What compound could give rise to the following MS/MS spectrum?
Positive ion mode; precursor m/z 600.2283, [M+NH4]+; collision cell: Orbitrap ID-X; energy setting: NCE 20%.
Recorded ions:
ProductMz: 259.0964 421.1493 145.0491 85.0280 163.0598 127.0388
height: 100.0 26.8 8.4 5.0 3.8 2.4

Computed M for [M+NH4]+: 600.2283 - 18.0338 = 582.1945
For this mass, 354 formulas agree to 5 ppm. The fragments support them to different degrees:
C28H33ClF2N2O7 +0.1 ppm, 100%
C21H27FN10O9 -0.3 ppm, 100%
C27H34O14 -0.7 ppm, 100%
Rather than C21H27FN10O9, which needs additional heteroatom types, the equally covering C27H34O14 is selected (-0.7 ppm, RDBE 11).
What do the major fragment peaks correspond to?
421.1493 C21H25O9+, loss of C6H13NO5
259.0964 C15H15O4+, loss of C12H23NO10
163.0598 C6H11O5+, loss of C21H27NO9
145.0491 C6H9O4+, loss of C21H29NO10
85.0280 C4H5O2+, loss of C23H33NO12
Observed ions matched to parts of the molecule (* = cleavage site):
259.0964 *Oc1cc(O)cc(C=Cc2ccc(O*)c(OC)c2)c1
Spectrum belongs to Gnetifolin K (C27H34O14); structure given as COc1cc(C=Cc2cc(O)cc(OC3OC(CO)C(O)C(O)C3O)c2)ccc1OC1OC(CO)C(O)C(O)C1O.
Predicted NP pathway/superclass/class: Shikimates and Phenylpropanoids > Stilbenoids > Monomeric stilbenes
